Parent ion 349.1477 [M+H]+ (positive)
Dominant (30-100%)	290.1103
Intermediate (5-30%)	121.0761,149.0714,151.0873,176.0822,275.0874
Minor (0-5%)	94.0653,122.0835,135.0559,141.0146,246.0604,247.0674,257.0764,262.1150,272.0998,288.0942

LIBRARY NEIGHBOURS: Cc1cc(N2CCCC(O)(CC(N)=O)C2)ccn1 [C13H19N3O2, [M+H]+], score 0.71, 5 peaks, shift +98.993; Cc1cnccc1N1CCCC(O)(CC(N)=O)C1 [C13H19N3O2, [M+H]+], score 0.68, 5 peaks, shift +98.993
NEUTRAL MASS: 348.1398
FORMULA: C17H18F2N4O2
FRAGMENTS: 290.1103 C15H14F2N3O+, 176.0822 C9H10N3O+, 149.0714 C8H9N2O+, 122.0835 C7H10N2+, 121.0761 C7H9N2+
GROUPS: amide; benzene ring; pyridine; aryl fluoride
SMILES: CNC(=O)C(NC(=O)c1ccc(N(C)C)nc1)c1ccc(F)c(F)c1
INSTRUMENT: Bruker timsTOF Pro 2
COLLISION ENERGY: 40 eV
CCS: 191.0
